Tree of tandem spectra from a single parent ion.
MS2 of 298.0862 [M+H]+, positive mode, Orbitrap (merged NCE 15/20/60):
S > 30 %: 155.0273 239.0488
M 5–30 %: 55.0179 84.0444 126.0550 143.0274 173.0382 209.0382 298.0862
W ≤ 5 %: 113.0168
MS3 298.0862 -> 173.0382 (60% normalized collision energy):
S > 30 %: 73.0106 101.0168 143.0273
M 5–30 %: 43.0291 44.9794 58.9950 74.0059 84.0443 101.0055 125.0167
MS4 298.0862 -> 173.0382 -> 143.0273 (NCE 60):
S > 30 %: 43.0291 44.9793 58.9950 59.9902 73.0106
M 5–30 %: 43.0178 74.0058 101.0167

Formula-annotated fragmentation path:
C12H16N3O4S+ -(C6H7NO2)-> C6H9N2O2S+ -(CH2O)-> C5H7N2OS+
- Elemental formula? C12H15N3O4S
- SMILES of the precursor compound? CC(=O)N1CC(C(=O)Nc2ncc(C3(O)COC3)s2)C1
